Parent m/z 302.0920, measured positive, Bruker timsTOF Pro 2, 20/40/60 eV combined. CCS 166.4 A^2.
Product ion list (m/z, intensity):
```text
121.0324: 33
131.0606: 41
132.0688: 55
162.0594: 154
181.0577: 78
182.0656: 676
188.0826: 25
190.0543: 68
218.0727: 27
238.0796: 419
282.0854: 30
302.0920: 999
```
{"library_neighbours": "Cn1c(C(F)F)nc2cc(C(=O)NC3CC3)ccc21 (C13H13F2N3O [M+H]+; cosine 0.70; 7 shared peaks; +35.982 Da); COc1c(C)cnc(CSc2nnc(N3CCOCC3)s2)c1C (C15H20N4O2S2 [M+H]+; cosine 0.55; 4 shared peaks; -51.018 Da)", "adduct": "[M+H]+", "candidate_formulas": "C15H15ClF3N (+0.7 ppm), C13H11F4N3O (+3.0 ppm), C10H15F4N3OS (-8.2 ppm); 46 CHNOPSFCl formulas within 10 ppm", "formula": "C13H11F4N3O", "precursor_ion": "C13H12F4N3O+", "fragments": "238.0796 C11H10F2N3O+; 190.0543 C10H7FN2O+; 181.0577 C9H7F2N2+", "smiles": "Cn1c(C(F)F)nc2cc(C(=O)N3CC(F)(F)C3)ccc21", "name": "5-(3,3-difluoroazetidine-1-carbonyl)-2-(difluoromethyl)-1-methyl-1H-1,3-benzodiazole"}
